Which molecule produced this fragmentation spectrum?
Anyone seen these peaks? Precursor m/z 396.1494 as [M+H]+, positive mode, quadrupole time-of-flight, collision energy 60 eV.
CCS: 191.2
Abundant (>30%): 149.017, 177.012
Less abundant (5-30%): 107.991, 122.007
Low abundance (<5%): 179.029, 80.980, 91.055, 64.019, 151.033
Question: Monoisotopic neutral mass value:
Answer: 395.1416
Question: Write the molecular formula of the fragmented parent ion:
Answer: C20H22N5O2S+
Question: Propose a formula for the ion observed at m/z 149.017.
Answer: C7H5N2S+
Question: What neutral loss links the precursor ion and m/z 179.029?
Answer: C12H15N3O
Question: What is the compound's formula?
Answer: C20H21N5O2S
Question: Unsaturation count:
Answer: 13
Question: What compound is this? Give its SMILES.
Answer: Cc1cccc(NC(=O)N2CCN(C(=O)c3cnc4snc(C)c4c3)CC2)c1
